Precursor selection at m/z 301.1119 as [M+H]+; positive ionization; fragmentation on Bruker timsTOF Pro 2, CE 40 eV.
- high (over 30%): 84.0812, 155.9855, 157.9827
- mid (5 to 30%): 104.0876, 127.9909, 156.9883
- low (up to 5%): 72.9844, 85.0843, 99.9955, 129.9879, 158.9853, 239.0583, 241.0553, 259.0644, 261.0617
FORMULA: C14H18ClFN2O2
GROUPS: amide; pyridine; piperidine; aryl chloride
SMILES: CC(C)Oc1ncc(C(=O)N2CCCC(F)C2)cc1Cl
